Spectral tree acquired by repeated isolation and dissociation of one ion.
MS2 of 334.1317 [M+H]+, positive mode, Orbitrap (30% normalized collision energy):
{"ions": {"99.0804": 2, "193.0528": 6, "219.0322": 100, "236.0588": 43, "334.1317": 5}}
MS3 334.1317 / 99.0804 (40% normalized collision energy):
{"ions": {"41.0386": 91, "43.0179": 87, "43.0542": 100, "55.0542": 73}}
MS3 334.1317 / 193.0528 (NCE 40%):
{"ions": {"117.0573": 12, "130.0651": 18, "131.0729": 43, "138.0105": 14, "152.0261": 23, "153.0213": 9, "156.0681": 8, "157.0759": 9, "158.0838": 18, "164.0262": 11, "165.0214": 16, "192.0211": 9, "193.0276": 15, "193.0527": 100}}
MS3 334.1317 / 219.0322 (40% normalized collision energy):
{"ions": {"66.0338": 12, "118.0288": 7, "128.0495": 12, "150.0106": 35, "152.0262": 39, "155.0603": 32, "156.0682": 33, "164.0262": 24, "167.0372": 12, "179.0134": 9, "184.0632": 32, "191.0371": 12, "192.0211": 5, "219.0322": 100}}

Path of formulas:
C17H21ClN3O2+, minus C11H10ClN3O gives C6H11O+
C17H21ClN3O2+, minus C7H11NO2 gives C10H10ClN2+
C17H21ClN3O2+, minus C6H13NO gives C11H8ClN2O+
Identify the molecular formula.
C17H20ClN3O2
Candidate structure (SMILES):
Cc1c(C(=O)NC2(C)CCOCC2)cnn1-c1ccccc1Cl
